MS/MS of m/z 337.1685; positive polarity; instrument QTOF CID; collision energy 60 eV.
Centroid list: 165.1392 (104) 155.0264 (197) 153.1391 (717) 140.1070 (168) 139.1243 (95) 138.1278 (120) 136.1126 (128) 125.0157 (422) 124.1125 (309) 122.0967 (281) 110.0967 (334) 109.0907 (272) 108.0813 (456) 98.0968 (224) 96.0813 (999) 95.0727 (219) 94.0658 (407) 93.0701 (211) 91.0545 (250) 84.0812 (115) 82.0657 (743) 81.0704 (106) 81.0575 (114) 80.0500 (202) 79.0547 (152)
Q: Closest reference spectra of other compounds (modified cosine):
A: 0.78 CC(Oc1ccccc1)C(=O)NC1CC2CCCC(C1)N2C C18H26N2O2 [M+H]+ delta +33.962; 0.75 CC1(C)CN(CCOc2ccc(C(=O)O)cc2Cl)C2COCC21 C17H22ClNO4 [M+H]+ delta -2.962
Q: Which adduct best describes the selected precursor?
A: [M+H]+
Q: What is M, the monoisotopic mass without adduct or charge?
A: 336.1605
Q: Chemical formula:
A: C18H25ClN2O2
Q: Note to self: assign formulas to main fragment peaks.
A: 153.1391 C9H17N2+, 96.0813 C6H10N+, 82.0657 C5H8N+
Q: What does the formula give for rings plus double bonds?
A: 7
Q: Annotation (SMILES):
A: Cc1ccc(Cl)cc1OCC(=O)N1CC2(CCNCC2)CC1C
Q: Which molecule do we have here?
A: 2-(5-chloro-2-methylphenoxy)-1-{3-methyl-2,8-diazaspiro[4.5]decan-2-yl}ethan-1-one
